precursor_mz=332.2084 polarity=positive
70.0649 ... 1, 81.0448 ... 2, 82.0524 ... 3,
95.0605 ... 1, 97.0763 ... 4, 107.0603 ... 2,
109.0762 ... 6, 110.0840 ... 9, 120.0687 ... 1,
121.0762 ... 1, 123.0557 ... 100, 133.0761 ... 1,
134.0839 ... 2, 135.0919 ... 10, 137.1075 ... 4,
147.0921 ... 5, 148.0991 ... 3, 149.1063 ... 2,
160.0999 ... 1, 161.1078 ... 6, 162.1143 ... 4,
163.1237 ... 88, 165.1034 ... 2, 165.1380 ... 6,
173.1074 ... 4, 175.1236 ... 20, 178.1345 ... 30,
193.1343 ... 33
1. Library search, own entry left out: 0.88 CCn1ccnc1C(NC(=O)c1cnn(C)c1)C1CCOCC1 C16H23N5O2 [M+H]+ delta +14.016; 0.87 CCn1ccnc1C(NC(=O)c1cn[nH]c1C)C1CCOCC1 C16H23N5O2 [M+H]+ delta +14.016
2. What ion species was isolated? [M+H]+
3. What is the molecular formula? C17H25N5O2
4. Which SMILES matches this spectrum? CCn1ccnc1C(NC(=O)c1cn(C)nc1C)C1CCOCC1
5. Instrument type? Bruker timsTOF Pro 2
6. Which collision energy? 40 eV
7. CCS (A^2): 183.9
